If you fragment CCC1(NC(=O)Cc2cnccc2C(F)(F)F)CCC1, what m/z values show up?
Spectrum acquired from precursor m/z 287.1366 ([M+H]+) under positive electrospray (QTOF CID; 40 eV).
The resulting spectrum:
w, below 5%: 112.0562 140.0318 142.0470 146.0217 165.0466 | m, 5-30%: 160.0375 259.1057 287.1370 | s, above 30% of base peak: 161.0456 162.0530 188.0324 205.0593
CCS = 167.3
